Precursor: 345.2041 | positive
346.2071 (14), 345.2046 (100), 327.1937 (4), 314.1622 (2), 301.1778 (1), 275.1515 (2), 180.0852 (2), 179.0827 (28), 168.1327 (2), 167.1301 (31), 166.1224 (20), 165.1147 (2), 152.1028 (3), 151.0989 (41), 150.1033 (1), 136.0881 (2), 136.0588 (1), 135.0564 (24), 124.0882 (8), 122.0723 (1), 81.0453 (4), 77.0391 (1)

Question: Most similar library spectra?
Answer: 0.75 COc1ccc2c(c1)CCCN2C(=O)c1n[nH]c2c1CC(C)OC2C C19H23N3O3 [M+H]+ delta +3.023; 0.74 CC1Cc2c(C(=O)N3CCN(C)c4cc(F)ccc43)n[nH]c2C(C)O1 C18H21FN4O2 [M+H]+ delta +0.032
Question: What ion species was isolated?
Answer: [M+H]+
Question: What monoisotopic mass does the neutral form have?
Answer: 344.1961
Question: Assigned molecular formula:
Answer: C17H24N6O2
Question: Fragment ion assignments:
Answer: 179.0827 C9H11N2O2+, 167.1301 C8H15N4+, 151.0989 C7H11N4+, 135.0564 C7H7N2O+, 124.0882 C6H10N3+
Question: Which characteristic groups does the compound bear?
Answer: amide; pyrazole; pyrimidine
Question: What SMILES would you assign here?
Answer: CC1Cc2c(C(=O)N(C)Cc3ccnc(N(C)C)n3)n[nH]c2C(C)O1
Question: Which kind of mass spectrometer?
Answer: Bruker timsTOF Pro 2
Question: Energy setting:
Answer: stepped 20/40/60 eV
Question: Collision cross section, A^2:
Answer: 191.4
